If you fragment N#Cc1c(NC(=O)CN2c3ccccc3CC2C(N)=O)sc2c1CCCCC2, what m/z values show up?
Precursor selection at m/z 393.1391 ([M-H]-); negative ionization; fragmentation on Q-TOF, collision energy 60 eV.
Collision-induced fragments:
120.0824 8
130.0662 7
164.0540 100
201.0668 6
Ion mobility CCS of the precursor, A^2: 198.4
